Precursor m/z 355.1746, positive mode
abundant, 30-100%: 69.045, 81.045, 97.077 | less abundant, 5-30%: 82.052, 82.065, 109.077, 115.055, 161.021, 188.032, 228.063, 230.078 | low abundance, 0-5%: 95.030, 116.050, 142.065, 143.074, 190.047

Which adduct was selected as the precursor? [M+H]+. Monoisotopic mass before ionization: 354.1667. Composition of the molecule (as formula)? C17H21F3N4O. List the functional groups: secondary amine, aniline nitrogen, benzene ring, pyrrolidine, imidazole, trifluoromethyl. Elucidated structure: CCn1cncc1CNC1CCN(c2cccc(OC(F)(F)F)c2)C1. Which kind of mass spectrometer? Bruker timsTOF Pro 2. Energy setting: 60 eV. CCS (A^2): 171.0.
